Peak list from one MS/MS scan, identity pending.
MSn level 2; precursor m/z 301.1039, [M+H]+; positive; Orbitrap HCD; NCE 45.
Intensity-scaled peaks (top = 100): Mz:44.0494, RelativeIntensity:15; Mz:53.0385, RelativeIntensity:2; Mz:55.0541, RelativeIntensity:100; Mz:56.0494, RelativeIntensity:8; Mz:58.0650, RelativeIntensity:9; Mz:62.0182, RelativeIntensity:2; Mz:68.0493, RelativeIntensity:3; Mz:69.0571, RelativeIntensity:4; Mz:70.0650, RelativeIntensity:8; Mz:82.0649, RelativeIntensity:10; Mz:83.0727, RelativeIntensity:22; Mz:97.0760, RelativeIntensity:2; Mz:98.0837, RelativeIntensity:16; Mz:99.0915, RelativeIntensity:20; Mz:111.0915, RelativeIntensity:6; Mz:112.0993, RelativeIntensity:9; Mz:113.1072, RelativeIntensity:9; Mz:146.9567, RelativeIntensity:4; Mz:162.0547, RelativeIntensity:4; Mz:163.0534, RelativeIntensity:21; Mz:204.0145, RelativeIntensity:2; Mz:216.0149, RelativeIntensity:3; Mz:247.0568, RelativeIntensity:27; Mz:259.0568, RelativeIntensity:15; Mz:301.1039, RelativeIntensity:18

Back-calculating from [M+H]+, 301.1039 - 1.0073 yields a neutral mass of 300.0966 Da.
A 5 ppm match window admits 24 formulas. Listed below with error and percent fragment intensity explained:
C13H20N2O2S2 0.0 ppm, 100%
C11H14F2N6S -0.8 ppm, 98%
C8H12F4N6O2 +2.8 ppm, 97%
Coverage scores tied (C13H20N2O2S2, C11H14F2N6S); formula set to C13H20N2O2S2 (0.0 ppm, RDBE 5).
Given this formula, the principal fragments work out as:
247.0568 C9H15N2O2S2+, loss of C4H6
163.0534 C5H11N2O2S+, loss of C8H10S
99.0915 C5H11N2+, loss of C8H10O2S2
83.0727 C5H9N+, loss of C8H12NO2S2
55.0541 C4H7+, loss of C9H14N2O2S2
Structural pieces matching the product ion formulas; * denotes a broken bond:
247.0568 *N1CCCN(S(=O)(=O)c2cccs2)CC1
163.0534 *N1CCCN(S(*)(=O)=O)CC1
99.0915 *N1CCCN(*)CC1
55.0541 *C1CCC1
The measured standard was 1-cyclobutyl-4-(thiophen-2-ylsulfonyl)-1,4-diazepane (C13H20N2O2S2), SMILES O=S(=O)(c1cccs1)N1CCCN(C2CCC2)CC1.
